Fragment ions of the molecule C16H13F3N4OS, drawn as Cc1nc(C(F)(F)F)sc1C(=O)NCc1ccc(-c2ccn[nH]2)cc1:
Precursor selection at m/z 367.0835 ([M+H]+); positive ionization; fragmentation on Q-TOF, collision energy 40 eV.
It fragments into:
{"mz": [127.055, 128.062, 129.070, 145.076, 148.003, 157.077, 193.989],
 "i": [43, 96, 55, 36, 30, 1000, 89]}
CCS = 197.4
